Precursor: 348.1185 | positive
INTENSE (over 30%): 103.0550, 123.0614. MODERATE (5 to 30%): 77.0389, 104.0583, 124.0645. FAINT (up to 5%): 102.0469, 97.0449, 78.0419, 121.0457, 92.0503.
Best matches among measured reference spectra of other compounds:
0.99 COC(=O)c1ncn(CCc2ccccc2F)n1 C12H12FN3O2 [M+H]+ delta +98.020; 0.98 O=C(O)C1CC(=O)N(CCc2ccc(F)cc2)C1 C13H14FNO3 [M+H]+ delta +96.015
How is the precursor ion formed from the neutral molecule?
[M+H]+
Enter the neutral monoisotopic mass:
347.1104
Predicted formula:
C17H18FN3O2S
Informative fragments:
77.0389 = phenyl
Which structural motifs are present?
tertiary amine, sulfonamide, benzene ring, aryl fluoride
Proposed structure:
CN(CCc1ccc(F)cc1)CC1=Nc2ccccc2S(=O)(=O)N1
Instrument:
Bruker timsTOF Pro 2
Which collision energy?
60 eV
CCS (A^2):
177.1
